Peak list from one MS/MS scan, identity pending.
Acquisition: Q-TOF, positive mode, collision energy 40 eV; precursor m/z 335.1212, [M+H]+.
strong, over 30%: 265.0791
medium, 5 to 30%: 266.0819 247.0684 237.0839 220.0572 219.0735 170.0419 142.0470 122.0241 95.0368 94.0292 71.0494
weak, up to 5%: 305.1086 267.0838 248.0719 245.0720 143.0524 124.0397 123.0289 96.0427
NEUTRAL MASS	334.1129
PRECURSOR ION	C17H17F2N2O3+
FRAGMENTS	265.0791 C13H11F2N2O2+, 247.0684 C13H9F2N2O+, 142.0470 C7H6F2N+, 122.0241 C6H4NO2+, 95.0368 C5H5NO+
NEUTRAL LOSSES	C4H8O2 (C4H8O2) to 247.0684
FORMULA	C17H16F2N2O3
RDBE	10
GROUPS	amide; benzene ring; pyridine; aryl fluoride
SMILES	CN(C(=O)c1ccnc(OC2CCOC2)c1)c1cc(F)ccc1F
NAME	N-(2,5-difluorophenyl)-N-methyl-2-(oxolan-3-yloxy)pyridine-4-carboxamide
